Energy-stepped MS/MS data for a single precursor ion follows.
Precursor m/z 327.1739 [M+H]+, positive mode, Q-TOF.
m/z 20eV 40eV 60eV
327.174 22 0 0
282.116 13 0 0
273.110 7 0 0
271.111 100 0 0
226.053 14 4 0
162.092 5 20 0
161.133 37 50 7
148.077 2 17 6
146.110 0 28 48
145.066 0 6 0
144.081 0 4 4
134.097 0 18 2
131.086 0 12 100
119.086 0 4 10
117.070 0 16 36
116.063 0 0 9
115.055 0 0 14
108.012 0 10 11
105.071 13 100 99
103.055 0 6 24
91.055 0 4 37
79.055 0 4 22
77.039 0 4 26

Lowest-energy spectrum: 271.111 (C12H19N2O3S+) on top. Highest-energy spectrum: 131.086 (C10H11+) on top.
{"fragments": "282.116 C14H20NO3S+, 271.111 C12H19N2O3S+, 226.053 C10H12NO3S+, 162.092 C10H12NO+, 161.133 C12H17+, 148.077 C9H10NO+, 146.110 C11H14+, 134.097 C9H12N+", "formula": "C16H26N2O3S", "smiles": "CN(C)S(=O)(=O)CC(=O)NCCc1ccc(C(C)(C)C)cc1", "name": "N-[2-(4-tert-butylphenyl)ethyl]-2-(dimethylsulfamoyl)acetamide"}
